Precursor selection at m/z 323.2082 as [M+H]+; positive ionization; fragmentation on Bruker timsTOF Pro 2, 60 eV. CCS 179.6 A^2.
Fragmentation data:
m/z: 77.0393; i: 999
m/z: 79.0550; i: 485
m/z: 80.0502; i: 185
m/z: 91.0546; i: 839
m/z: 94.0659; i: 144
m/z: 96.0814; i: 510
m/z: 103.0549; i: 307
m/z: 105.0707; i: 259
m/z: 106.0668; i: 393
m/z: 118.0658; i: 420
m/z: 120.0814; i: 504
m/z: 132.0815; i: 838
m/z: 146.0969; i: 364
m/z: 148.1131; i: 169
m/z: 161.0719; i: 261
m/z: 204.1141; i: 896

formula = C16H26N4O3
groups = amide; tertiary amine; piperidine; pyrazole
smiles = NC(=O)c1cc(C2CCCN(CCOCC3CCCO3)C2)n[nH]1
